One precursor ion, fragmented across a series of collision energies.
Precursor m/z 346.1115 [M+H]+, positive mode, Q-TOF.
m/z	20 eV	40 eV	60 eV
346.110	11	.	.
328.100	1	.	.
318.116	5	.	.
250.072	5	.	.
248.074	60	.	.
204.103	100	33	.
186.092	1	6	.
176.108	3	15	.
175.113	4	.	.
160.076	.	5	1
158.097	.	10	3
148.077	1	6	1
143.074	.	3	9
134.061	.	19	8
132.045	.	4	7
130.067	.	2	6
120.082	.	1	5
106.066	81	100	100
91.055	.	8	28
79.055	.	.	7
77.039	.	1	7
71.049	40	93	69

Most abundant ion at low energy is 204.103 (C12H14NO2+); at high energy it is 106.066 (C7H8N+).
Chemical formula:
C18H19NO4S
Q: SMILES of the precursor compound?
c1cccc(S(=O)(=O)Cc2ccccc2NC(=O)C2CCCO2)c1
Name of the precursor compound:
N-{2-[(benzenesulfonyl)methyl]phenyl}oxolane-2-carboxamide
